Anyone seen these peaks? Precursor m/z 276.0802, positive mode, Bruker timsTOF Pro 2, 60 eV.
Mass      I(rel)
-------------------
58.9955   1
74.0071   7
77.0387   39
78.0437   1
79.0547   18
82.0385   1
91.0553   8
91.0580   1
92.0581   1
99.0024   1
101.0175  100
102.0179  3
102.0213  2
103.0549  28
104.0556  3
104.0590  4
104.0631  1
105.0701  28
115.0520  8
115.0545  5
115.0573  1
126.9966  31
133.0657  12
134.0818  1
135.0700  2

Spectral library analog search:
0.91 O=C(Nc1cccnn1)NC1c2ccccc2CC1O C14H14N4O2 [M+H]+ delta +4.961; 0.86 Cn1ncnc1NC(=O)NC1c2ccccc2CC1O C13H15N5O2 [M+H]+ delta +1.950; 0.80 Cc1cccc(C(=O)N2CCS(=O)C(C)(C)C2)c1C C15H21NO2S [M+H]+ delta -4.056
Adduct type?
[M+H]+
Monoisotopic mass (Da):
275.0728
Empirical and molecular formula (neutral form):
C13H13N3O2S
Structural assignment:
O=C(Nc1nccs1)NC1c2ccccc2CC1O
Compound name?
3-[(1R,2S)-2-hydroxy-2,3-dihydro-1H-inden-1-yl]-1-(1,3-thiazol-2-yl)urea
